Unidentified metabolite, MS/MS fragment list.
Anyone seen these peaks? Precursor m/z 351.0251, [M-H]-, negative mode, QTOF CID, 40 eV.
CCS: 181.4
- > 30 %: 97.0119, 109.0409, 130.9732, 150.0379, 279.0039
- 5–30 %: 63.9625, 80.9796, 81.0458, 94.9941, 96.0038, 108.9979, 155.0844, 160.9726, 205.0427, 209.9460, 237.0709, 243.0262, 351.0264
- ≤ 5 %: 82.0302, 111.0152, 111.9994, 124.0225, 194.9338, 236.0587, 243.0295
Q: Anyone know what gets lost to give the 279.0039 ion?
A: C3H4O2
Q: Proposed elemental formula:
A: C12H17ClN2O4S2
Q: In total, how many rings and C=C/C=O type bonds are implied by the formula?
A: 5
Q: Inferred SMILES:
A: CCOC(=O)N1CCC(NS(=O)(=O)c2cc(C)c(Cl)s2)C1
